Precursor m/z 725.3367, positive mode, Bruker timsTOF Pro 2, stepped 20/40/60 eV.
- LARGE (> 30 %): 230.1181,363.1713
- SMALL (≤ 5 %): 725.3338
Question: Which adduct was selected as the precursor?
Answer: [2M+H]+
Question: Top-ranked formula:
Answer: C19H23FN2O4
Question: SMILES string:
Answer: O=C(Nc1cccc(C(=O)N2CCC(F)(C(=O)O)C2)c1)C1CCCCC1
Question: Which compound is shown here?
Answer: 1-(3-cyclohexaneamidobenzoyl)-3-fluoropyrrolidine-3-carboxylic acid
